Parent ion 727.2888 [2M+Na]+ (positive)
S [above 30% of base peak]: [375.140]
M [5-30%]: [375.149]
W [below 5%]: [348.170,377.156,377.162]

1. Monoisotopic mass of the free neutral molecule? 352.1511
2. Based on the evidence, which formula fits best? C17H19F3N4O
3. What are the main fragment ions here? 375.140 C17H19F3N4NaO+
4. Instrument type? Bruker timsTOF Pro 2
5. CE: stepped 20/40/60 eV
6. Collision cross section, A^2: 246.3
